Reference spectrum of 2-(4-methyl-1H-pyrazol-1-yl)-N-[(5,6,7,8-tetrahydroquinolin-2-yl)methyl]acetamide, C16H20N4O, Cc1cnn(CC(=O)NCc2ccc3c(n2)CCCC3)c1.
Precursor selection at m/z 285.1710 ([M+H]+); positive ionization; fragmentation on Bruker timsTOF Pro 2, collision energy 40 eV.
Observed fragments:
mz = np.array([95.061,105.070,118.066,123.056,129.071,131.074,144.082,146.097,161.108,163.124,175.124,203.119])
height = np.array([23,6,3,6,3,7,6,100,27,8,3,14])
